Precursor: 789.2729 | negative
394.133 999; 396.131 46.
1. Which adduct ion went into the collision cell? [2M-H]-
2. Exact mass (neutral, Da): 395.1401
3. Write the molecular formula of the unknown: C22H22ClN3O2
4. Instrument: Bruker timsTOF Pro 2
5. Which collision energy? 20 eV
6. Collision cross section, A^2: 265.7
